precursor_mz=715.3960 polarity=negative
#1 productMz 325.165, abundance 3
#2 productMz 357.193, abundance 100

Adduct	[2M-H]-
Formula	C19H26N4O3
Fragments	357.193 C19H25N4O3-
Rdbe	9
Instrument	Bruker timsTOF Pro 2
Collision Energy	20 eV
Ccs	273.8
